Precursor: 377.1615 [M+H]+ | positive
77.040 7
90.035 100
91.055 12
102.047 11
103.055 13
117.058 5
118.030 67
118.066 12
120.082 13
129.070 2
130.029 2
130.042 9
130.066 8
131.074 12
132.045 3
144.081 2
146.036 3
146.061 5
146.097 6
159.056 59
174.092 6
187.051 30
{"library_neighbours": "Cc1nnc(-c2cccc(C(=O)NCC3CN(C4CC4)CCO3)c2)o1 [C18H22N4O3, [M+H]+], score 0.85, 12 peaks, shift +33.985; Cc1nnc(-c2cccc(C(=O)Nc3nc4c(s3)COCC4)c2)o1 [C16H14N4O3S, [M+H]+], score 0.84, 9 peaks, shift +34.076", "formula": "C21H20N4O3", "fragments": "159.056 C9H7N2O+, 118.030 C7H4NO+, 90.035 C6H4N+", "diagnostic_ions": "77.040 = phenyl", "groups": "amide, lactam, benzene ring", "smiles": "Cc1ccc(N2CCC(NC(=O)c3cccc(-c4nnc(C)o4)c3)C2=O)cc1", "instrument": "Bruker timsTOF Pro 2", "collision_energy": "60 eV", "ccs": "201.6"}
